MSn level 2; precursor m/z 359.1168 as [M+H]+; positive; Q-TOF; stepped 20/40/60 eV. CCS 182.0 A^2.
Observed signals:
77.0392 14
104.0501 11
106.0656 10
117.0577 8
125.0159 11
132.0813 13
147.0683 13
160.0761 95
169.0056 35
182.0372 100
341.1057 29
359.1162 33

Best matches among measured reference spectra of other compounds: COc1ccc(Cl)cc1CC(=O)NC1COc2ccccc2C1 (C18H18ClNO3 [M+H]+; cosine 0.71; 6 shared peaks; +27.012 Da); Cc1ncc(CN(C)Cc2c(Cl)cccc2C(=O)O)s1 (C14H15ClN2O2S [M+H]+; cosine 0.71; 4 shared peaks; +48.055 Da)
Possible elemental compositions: C12H18F4N4O2S (+2.4 ppm), C19H19ClN2O3 (+3.1 ppm), C10H20F5N2O4P (+4.0 ppm), C11H23ClN4O5S (+4.9 ppm), C13H19F4N2O3P (+7.2 ppm); 105 CHNOPSFCl formulas within 10 ppm
MolecularFormula: C19H19ClN2O3
What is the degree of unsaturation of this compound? 11
Annotated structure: CN(Cc1c(Cl)cccc1C(=O)O)C1CCN(c2ccccc2)C1=O
